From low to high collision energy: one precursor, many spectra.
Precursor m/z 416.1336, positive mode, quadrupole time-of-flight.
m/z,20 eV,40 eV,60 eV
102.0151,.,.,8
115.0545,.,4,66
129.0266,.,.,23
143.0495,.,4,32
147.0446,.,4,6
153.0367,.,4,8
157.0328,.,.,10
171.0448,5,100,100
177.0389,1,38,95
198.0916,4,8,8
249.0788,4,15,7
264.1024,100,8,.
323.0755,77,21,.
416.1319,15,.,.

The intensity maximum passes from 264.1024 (C17H14NO2+) at low energy to 171.0448 (C11H7O2+) at high energy.
adduct: [M+H]+
fragments: 323.0755 C14H10F3N4O2+; 264.1024 C17H14NO2+; 171.0448 C11H7O2+; 143.0495 C10H7O+; 115.0545 C9H7+
formula: C20H16F3N5O2
smiles: CC1=C(C(=O)Nc2ccccc2)C(c2cccc(O)c2)n2nc(C(F)(F)F)nc2N1
